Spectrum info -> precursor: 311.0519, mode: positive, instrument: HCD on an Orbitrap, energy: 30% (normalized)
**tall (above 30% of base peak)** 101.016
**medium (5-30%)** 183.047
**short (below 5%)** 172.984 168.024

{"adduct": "[M+H]+", "formula": "C13H14N2O3S2", "precursor_ion": "C13H15N2O3S2+", "fragments": "183.047 C9H11O2S+, 172.984 C5H5N2OS2+, 101.016 C3H5N2S+", "smiles": "COc1cccc(SCC(=O)Nc2nccs2)c1OC", "name": "2-[(2,3-dimethoxyphenyl)sulfanyl]-N-(1,3-thiazol-2-yl)acetamide"}
